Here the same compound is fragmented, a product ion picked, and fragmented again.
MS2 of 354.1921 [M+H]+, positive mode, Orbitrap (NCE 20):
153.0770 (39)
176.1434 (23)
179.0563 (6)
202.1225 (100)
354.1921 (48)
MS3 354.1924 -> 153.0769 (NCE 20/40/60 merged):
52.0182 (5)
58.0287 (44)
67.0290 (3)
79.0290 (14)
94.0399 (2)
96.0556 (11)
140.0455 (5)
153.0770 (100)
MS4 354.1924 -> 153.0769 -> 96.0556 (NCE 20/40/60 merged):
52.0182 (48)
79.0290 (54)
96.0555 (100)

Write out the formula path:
C19H24N5O2+ -(C13H15NO)-> C6H9N4O+ -(C2H3NO)-> C4H6N3+
FORMULA: C19H23N5O2
SMILES: CNC(=O)c1ccc(NC(=O)N2CCCC2(C)Cc2ccccc2)nn1
